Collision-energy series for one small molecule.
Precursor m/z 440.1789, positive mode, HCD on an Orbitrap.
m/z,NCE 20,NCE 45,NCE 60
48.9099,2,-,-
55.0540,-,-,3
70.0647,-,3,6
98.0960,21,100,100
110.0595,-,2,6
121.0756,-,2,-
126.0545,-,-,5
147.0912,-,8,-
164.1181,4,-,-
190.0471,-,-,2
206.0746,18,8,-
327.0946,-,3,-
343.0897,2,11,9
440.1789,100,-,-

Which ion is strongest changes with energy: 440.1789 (C21H25F3N3O4+) at the low end, 98.0960 (C6H12N+) at the high end.
ADDUCT	[M+H]+
FRAGMENTS	343.0897 C15H14F3N2O4+; 98.0960 C6H12N+
FORMULA	C21H24F3N3O4
SMILES	COc1cn(CC(=O)Nc2ccc(OC(F)(F)F)cc2)c(CN2CCCCC2)cc1=O
